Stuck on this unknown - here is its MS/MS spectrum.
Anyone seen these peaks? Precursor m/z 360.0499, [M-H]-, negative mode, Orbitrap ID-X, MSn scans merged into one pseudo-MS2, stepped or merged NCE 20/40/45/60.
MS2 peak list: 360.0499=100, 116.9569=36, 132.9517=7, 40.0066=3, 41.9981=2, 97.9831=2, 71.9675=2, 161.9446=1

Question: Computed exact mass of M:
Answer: 361.0573
Question: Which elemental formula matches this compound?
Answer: C15H20ClNO3S2
Question: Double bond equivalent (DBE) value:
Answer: 6
Question: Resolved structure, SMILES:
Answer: O=C(NS(=O)(=O)c1sccc1Cl)C1CCC2CCCCC2C1
